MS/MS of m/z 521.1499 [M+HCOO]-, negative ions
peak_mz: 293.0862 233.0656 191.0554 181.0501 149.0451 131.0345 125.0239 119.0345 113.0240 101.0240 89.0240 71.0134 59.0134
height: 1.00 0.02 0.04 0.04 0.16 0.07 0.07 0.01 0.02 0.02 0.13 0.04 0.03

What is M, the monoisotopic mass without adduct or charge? 476.1530
Possible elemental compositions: C13H24F4N10OS2 (+1.0 ppm), C18H27F3O11 (+2.4 ppm), C20H28O13 (-2.7 ppm), C23H23F3N4O2S (+4.9 ppm); 175 CHNOPSFCl formulas within 5 ppm
Candidate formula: C20H28O13
Parent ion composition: C21H29O15-
Q: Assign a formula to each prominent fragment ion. 293.0862 C11H17O9-; 149.0451 C5H9O5-; 131.0345 C5H7O4-; 125.0239 C6H5O3-; 89.0240 C3H5O3-
Compound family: Organic oxygen compounds > Organooxygen compounds > Carbohydrates and carbohydrate conjugates
2D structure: COC(=O)c1ccc(OC)cc1OC1OC(COC2OCC(O)C(O)C2O)C(O)C(O)C1O
Proper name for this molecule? Primeverin
Which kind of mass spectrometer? Orbitrap ID-X
Collision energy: NCE 15
